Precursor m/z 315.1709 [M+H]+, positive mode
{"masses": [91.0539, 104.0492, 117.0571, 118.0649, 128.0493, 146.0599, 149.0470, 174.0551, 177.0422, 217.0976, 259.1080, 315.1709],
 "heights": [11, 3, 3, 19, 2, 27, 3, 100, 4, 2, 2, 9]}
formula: C18H22N2O3
smiles: COc1c(C(=O)N2CCOCC2CC2CC2)[nH]c2ccccc12
instrument: Orbitrap ID-X
collision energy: merged NCE 20/30/60
